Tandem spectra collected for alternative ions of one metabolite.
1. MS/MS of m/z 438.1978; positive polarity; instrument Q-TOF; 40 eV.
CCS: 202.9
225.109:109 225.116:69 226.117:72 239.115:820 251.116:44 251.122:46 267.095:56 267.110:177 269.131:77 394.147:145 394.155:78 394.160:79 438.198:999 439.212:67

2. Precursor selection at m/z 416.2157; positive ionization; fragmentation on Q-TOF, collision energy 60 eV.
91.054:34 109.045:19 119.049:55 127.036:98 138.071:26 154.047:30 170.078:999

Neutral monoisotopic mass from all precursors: 415.2086 from 438.1978 as [M+Na]+; 415.2084 from 416.2157 as [M+H]+.
Molecular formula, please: C23H27F2N3O2
Label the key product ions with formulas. from the [M+Na]+ precursor, 394.147 C21H21F2N2NaO2+; 267.110 C14H16N2NaO2+; 251.116 C14H16N2NaO+; 239.115 C13H16N2NaO+
Propose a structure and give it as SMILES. CN(C)C(C(=O)NCc1cccc(C(=O)N2CCCCC2)c1)c1c(F)cccc1F
